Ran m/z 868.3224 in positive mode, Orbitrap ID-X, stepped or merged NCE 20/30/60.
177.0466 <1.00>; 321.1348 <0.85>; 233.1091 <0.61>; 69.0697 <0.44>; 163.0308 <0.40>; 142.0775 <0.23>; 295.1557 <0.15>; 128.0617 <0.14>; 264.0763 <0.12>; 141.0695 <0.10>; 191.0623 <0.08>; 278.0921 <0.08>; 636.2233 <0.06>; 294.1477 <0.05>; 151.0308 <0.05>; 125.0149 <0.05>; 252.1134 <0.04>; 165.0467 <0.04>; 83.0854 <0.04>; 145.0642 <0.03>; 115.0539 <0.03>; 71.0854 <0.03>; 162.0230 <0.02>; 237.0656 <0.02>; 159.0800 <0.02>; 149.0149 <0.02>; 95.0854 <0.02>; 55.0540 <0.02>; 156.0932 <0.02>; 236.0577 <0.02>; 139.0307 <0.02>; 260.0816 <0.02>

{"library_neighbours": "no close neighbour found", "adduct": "[M+H]+", "formula": "C45H50ClN7O7S", "rdbe": "24", "class": "Diazinanes / Piperazines", "smiles": "CC1(C)CCC(CN2CCN(c3ccc(C(=O)NS(=O)(=O)c4ccc(NCC5CCOCC5)c([N+](=O)[O-])c4)c(Oc4cnc5[nH]ccc5c4)c3)CC2)=C(c2ccc(Cl)cc2)C1", "name": "Venetoclax"}
